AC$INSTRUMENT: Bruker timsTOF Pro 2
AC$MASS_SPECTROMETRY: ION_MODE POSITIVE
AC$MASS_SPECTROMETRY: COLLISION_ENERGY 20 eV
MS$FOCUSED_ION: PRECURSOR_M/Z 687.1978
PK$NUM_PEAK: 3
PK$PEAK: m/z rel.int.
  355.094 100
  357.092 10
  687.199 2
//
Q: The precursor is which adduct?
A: [2M+Na]+
Q: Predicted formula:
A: C16H17ClN4O2
Q: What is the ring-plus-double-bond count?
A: 10
